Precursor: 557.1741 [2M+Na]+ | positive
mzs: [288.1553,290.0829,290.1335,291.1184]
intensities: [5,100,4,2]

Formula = C13H17NO3S
Rdbe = 6
Instrument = Bruker timsTOF Pro 2
Collision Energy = 20 eV
Ccs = 213.9
